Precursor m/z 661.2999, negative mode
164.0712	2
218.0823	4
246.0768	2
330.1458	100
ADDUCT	[2M-H]-
NEUTRAL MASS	331.1532
FORMULA	C17H21N3O4
PRECURSOR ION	C34H41N6O8-
FRAGMENTS	330.1458 C17H20N3O4-; 218.0823 C12H12NO3-
SMILES	CC(C)c1noc(CCC(=O)Nc2cccc(CCC(=O)O)c2)n1
INSTRUMENT	Bruker timsTOF Pro 2
COLLISION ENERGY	40 eV
CCS	252.2
